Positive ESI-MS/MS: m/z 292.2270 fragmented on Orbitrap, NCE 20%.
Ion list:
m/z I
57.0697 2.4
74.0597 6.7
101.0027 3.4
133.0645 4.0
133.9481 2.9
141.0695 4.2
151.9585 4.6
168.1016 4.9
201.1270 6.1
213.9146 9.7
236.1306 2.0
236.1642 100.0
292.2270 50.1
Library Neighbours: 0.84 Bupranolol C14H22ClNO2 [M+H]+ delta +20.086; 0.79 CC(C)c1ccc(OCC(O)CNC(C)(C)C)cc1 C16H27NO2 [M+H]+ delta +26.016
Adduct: [M+H]+
Formula: C18H29NO2
Neutral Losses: C4H8 (butene) to 236.1642
Diagnostic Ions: 57.0697 = butyl cation
Class: Benzenoids / Phenol ethers
Name: penbutolol
Smiles: C(NC(C)(C)C)C(O)COc1ccccc1C1CCCC1
